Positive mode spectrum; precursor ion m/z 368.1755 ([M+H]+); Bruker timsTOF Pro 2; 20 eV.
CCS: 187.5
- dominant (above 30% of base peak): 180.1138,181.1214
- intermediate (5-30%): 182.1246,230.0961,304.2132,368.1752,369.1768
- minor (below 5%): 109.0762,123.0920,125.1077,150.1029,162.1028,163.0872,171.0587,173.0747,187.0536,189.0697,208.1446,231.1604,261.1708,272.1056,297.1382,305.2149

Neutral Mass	367.1678
Precursor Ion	C16H26N5O3S+
Formula	C16H25N5O3S
Groups	sulfonamide; morpholine; imidazole; pyrazole
Smiles	CCn1cc(C2CN(S(=O)(=O)c3cn(CC(C)C)cn3)CCO2)cn1
Name	2-(1-ethyl-1H-pyrazol-4-yl)-4-{[1-(2-methylpropyl)-1H-imidazol-4-yl]sulfonyl}morpholine
